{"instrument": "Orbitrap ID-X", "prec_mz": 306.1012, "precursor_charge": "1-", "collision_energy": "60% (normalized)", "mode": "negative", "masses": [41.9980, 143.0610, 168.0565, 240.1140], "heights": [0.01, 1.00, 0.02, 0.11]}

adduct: [M+Cl]-
neutral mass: 271.1321
formula: C15H17N3O2
fragments: 240.1140 C14H14N3O-; 143.0610 C9H7N2-
groups: amide, benzene ring, imidazole
smiles: CC1(CNC(=O)c2cnc(-c3ccccc3)[nH]2)COC1
